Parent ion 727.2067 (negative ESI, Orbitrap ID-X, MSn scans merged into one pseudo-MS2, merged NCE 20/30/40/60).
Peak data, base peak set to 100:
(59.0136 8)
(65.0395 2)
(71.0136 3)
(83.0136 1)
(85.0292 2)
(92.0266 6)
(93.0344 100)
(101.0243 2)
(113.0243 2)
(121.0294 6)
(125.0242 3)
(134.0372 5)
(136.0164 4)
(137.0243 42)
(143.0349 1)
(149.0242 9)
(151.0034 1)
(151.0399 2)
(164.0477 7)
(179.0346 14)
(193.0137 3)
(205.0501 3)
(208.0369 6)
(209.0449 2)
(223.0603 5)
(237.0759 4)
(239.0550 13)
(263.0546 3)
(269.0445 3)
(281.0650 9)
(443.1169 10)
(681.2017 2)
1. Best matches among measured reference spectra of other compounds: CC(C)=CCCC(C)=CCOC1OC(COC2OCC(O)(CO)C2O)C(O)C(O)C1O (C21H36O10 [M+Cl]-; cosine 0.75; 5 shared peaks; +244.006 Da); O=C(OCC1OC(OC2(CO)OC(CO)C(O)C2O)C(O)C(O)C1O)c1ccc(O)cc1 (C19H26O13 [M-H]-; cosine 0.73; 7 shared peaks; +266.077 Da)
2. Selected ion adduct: [M+HCOO]-
3. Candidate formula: C31H38O17
4. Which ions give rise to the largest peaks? 443.1169 C19H23O12-; 239.0550 C11H11O6-; 179.0346 C9H7O4-; 137.0243 C7H5O3-; 93.0344 C6H5O-
5. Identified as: Tenuifoliside A
6. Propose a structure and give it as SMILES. COc1cc(C=CC(=O)OC2C(O)C(CO)OC2(CO)OC2OC(COC(=O)c3ccc(O)cc3)C(O)C(O)C2O)cc(OC)c1OC
7. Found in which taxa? Polygala tenuifolia, Polygala sibirica
